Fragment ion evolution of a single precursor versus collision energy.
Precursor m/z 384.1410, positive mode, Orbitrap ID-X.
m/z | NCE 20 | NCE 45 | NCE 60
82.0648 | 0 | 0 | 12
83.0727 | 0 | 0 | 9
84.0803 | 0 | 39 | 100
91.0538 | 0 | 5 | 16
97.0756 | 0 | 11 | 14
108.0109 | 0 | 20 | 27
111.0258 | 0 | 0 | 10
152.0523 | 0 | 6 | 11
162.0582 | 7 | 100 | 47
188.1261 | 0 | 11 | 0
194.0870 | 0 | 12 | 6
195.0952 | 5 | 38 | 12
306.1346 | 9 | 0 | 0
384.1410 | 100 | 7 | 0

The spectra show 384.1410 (C17H26N3O3S2+) as the strongest signal at low energy, with 84.0803 (C5H10N+) taking its place at high energy.
1. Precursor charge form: [M+H-H2O]+
2. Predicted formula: C17H27N3O4S2
3. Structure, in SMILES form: CS(=O)(=O)N1CCC(C(=O)N2CCN(CC(O)c3cccs3)CC2)CC1
